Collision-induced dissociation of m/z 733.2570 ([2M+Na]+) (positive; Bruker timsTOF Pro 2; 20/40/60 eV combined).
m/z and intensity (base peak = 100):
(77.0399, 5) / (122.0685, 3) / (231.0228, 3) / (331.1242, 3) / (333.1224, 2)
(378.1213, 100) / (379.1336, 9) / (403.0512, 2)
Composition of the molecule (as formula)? C19H18FN3O3
Ion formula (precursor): C38H36F2N6NaO6+
Molecular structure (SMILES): CCn1cc(NC(=O)CCc2ncc(-c3ccccc3F)o2)ccc1=O
State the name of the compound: N-(1-ethyl-6-oxo-1,6-dihydropyridin-3-yl)-3-[5-(2-fluorophenyl)-1,3-oxazol-2-yl]propanamide
